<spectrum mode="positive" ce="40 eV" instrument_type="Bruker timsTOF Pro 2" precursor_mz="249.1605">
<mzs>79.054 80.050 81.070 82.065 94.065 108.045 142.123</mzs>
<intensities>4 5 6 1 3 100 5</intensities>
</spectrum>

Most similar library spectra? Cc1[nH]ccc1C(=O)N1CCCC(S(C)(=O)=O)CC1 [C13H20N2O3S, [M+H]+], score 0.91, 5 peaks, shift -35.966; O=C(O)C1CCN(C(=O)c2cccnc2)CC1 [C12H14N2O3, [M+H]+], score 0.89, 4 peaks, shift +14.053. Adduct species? [M+H]+. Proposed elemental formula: C14H20N2O2. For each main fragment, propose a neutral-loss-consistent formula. 142.123 C8H16NO+, 108.045 C6H6NO+, 81.070 C6H9+, 80.050 C5H6N+, 79.054 C6H7+. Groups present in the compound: amide, morpholine. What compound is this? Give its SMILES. O=C(c1cc[nH]c1C)N1CCOC2(CCCC2)C1.
